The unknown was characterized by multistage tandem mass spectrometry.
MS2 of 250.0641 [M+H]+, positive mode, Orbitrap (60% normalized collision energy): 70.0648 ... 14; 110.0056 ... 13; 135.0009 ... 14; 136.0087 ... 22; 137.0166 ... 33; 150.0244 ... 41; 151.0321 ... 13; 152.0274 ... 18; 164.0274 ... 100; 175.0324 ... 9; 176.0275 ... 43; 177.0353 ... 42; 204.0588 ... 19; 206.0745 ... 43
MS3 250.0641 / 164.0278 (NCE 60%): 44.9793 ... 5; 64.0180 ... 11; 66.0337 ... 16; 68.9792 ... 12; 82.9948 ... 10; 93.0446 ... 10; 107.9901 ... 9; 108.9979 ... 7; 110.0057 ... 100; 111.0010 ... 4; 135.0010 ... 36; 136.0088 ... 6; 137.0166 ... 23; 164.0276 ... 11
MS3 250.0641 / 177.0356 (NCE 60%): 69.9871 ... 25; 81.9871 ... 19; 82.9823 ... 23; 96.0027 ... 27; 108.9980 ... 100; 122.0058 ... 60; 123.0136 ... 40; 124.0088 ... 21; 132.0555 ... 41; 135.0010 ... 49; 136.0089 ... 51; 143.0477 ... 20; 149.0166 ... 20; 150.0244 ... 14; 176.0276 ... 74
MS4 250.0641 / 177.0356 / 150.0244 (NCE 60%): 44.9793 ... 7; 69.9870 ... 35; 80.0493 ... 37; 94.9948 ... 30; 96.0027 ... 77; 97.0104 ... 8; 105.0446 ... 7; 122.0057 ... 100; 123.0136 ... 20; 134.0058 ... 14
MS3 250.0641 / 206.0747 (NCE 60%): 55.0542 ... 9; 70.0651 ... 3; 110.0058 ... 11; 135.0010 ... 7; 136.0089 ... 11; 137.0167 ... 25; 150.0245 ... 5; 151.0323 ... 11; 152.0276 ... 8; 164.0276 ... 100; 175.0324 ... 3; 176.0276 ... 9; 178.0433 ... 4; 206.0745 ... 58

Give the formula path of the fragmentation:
C11H12N3O2S+, minus C4H6O2 gives C7H6N3S+
C11H12N3O2S+, minus C3H5O2 gives C8H7N3S+, minus CHN gives C7H6N2S+
C11H12N3O2S+, minus CO2 gives C10H12N3S+
FORMULA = C11H11N3O2S
NAME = 1-{thieno[2,3-d]pyrimidin-4-yl}pyrrolidine-2-carboxylic acid
SMILES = C1CCN(c2ncnc3sccc23)C1C(=O)O
